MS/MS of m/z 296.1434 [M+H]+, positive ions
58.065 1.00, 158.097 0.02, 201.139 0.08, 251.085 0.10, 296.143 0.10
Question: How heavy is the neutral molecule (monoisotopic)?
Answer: 295.1354
Question: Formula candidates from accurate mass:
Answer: C14H18F5N (+0.6 ppm), C14H21N3O2S (+2.3 ppm), C13H23ClFNO3 (+3.6 ppm); 13 CHNOPSFCl formulas within 5 ppm
Question: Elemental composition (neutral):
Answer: C14H21N3O2S
Question: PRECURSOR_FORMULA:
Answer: C14H22N3O2S+
Question: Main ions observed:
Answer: 251.085 C12H15N2O2S+, 201.139 C13H17N2+, 58.065 C3H8N+
Question: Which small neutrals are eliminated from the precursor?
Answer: C2H7N (dimethylamine or ethylamine) to 251.085
Question: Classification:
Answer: Indoles and derivatives / Tryptamines and derivatives
Question: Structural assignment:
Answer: c1(CS(=O)(=O)NC)ccc2[nH]cc(CCN(C)C)c2c1
Question: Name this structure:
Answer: sumatriptan
Question: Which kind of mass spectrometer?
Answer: Orbitrap ID-X
Question: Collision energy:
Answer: NCE 20%
